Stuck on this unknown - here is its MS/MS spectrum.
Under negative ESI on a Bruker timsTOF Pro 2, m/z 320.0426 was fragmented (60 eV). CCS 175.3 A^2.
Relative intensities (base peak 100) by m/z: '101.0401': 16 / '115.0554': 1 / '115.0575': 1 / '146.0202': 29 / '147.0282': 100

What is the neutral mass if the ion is [M-H]-? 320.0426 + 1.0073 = 321.0499 Da.
76 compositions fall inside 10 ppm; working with C15H15NO3S2 (+1.7 ppm; RDBE 9).
Reading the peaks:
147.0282 C9H7S-, loss of C6H7NO3S
146.0202 C9H6S-, loss of C6H8NO3S
Substructures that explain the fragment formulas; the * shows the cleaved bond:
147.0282 *c1sc2ccccc2c1C
146.0202 *c1sc2ccccc2c1C
Record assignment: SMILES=Cc1c(C(=O)NC2(C(=O)O)CCSC2)sc2ccccc12; formula=C15H15NO3S2
